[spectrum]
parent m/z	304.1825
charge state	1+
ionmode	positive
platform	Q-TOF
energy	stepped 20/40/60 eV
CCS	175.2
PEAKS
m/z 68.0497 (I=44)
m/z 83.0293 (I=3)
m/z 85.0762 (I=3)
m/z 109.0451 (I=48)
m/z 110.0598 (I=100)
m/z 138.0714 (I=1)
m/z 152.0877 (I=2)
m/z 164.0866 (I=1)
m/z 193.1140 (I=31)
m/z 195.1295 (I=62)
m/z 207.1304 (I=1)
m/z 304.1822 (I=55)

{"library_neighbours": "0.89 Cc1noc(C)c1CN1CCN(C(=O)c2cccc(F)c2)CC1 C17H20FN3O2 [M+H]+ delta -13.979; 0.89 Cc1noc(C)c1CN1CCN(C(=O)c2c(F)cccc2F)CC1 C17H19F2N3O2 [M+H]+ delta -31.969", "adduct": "[M+H]+", "formula": "C17H22FN3O", "smiles": "C(c1ccccc1F)N1CCN(Cc2c(C)noc2C)CC1"}
